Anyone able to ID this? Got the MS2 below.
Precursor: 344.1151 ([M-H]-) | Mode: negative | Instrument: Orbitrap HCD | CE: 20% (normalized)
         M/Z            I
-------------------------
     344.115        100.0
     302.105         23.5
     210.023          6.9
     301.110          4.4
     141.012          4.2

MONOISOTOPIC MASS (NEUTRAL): 345.1226. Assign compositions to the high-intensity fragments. 302.105 C17H12N5O-. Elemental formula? C19H15N5O2. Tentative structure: CC(=O)Nc1cccc(-c2nc(-c3cccc(-c4ccn[nH]4)c3)no2)c1. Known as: N-(3-{3-[3-(1H-PYRAZOL-5-YL)PHENYL]-1,2,4-OXADIAZOL-5-YL}PHENYL)ACETAMIDE.
